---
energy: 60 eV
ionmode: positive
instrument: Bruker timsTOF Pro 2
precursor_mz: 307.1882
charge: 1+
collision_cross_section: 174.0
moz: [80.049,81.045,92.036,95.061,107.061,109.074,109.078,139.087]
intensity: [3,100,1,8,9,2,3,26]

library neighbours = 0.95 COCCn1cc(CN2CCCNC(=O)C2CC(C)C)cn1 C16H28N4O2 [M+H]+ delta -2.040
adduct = [M+H]+
formula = C14H22N6O2
fragments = 139.087 C7H11N2O+; 107.061 C6H7N2+; 95.061 C5H7N2+; 81.045 C4H5N2+
rdbe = 7
smiles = COCCn1cc(CN2CC(OC)C(c3c[nH]nn3)C2)cn1
name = 4-[(3S,4S)-4-methoxy-1-{[1-(2-methoxyethyl)-1H-pyrazol-4-yl]methyl}pyrrolidin-3-yl]-1H-1,2,3-triazole
